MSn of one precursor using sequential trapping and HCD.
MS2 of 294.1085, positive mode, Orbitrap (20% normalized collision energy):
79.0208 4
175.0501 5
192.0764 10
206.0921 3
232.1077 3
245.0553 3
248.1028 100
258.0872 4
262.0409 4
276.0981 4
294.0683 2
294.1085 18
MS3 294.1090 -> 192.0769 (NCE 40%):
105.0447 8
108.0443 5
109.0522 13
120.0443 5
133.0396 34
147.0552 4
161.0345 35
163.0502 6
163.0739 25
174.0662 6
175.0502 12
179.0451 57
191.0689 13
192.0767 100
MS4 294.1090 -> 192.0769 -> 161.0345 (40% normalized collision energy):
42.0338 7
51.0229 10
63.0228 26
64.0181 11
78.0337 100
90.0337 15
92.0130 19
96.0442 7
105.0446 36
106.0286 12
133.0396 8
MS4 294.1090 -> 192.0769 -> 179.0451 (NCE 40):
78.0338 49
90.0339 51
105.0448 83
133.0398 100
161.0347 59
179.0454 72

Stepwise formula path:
C13H16N3O5+ -(C4H6O3)-> C9H10N3O2+ -(CH5N)-> C8H5N2O2+
Adduct: [M+H]+
Formula: C13H15N3O5
Smiles: Cc1cc(C(=O)NCC(C)(O)C(=O)O)c2c(C)noc2n1
